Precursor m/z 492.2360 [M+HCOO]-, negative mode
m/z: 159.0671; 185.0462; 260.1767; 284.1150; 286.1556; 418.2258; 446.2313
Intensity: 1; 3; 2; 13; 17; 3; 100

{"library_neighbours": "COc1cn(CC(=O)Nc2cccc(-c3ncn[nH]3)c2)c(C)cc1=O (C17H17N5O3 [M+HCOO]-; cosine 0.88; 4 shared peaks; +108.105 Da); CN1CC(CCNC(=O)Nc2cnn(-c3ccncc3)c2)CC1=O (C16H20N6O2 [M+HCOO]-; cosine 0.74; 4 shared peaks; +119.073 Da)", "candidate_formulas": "C24H37N3OS2 (0.0 ppm), C24H29N7O2 (-1.1 ppm), C15H37N5O8S (+3.4 ppm), C22H42NO2PS2 (-3.7 ppm), C18H33F4N3O5 (+4.8 ppm); 61 CHNOPSFCl formulas within 5 ppm", "formula": "C24H29N7O2", "smiles": "CCCC(NC(=O)Cc1ccc(-n2cnnn2)cc1)C(=O)Nc1cccc(N2CCCC2)c1", "instrument": "Orbitrap ID-X", "collision_energy": "NCE 15"}
